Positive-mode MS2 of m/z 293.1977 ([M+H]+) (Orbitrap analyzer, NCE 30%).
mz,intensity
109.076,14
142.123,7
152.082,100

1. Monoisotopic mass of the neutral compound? 292.1899
2. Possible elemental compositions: C15H24N4O2 (+1.7 ppm), C12H25FN4O3 (-2.2 ppm), C10H25ClN8 (+4.6 ppm); 7 CHNOPSFCl formulas within 5 ppm
3. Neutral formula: C15H24N4O2
4. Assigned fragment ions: 152.082 C7H10N3O+, 142.123 C8H16NO+, 109.076 C6H9N2+
5. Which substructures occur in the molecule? urea, pyrrolidine, imidazole
6. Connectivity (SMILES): CCn1ccnc1CNC(=O)N1CC(C)(C)C2COCC21
